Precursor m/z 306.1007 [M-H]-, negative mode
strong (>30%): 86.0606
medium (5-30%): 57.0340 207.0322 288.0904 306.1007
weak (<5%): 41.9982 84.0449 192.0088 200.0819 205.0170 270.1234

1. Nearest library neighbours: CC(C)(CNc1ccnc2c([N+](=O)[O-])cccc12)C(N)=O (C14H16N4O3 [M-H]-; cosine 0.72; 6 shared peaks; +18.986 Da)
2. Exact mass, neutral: 307.1088
3. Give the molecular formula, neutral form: C15H18ClN3O2
4. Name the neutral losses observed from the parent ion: H2O (water) to 288.0904
5. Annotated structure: COc1ccc2ncc(Cl)c(NCC(C)(C)C(N)=O)c2c1
6. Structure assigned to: 3-[(3-chloro-6-methoxyquinolin-4-yl)amino]-2,2-dimethylpropanamide
7. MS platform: Orbitrap ID-X
8. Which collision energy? NCE 30%
